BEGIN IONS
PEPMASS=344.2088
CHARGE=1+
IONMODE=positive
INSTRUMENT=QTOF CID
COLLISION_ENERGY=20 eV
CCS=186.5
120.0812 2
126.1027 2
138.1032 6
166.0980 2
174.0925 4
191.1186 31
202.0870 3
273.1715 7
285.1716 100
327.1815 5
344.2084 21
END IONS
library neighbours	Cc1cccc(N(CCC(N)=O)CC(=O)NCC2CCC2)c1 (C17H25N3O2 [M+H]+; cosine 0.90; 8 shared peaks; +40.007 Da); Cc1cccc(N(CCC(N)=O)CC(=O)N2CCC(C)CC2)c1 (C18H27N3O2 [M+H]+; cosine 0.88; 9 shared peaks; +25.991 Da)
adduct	[M+H]+
formula	C18H25N5O2
fragments	285.1716 C16H21N4O+; 273.1715 C15H21N4O+; 191.1186 C11H15N2O+
smiles	Cc1cccc(N(CCC(N)=O)CC(=O)Nc2c(C)nn(C)c2C)c1
